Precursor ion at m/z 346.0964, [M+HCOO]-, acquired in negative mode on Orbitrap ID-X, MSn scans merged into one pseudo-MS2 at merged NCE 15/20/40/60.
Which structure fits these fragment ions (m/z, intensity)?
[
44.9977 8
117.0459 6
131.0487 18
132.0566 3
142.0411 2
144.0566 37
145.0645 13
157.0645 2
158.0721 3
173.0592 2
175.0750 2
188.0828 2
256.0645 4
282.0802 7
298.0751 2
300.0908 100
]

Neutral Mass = 301.0982
Candidate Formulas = C16H16ClN3O (0.0 ppm), C8H18Cl2FN7 (-0.9 ppm), C14H12FN5O2 (+2.3 ppm), C13H17ClFN3O2 (-3.8 ppm), C14H20FNOS2 (+3.9 ppm); 15 CHNOPSFCl formulas within 5 ppm
Formula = C16H16ClN3O
Precursor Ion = C17H17ClN3O3-
Smiles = OCCNc1nc2ccccc2n1Cc1cccc(Cl)c1
